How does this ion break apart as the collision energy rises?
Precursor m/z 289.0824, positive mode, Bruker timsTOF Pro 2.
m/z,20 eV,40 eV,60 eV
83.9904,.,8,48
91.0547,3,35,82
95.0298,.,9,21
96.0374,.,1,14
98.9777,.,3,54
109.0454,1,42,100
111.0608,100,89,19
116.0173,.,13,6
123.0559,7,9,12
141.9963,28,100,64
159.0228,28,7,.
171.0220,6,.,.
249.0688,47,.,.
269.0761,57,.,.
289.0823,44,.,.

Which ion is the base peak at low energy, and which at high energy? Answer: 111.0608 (C7H8F+) and 109.0454 (C7H6F+), respectively.
Question: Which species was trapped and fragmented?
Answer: [M+H-H2O]+
Question: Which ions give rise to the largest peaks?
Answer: 269.0761 C12H14FN2O2S+, 249.0688 C12H13N2O2S+, 159.0228 C5H7N2O2S+, 141.9963 C5H4NO2S+, 111.0608 C7H8F+, 109.0454 C7H6F+, 98.9777 C3HNOS+, 96.0374 C6H5F+
Question: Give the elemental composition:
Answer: C12H16F2N2O3S
Question: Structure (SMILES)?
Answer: c1(C(=O)NCC2(O)CCC(F)(F)CC2)cc(OC)ns1
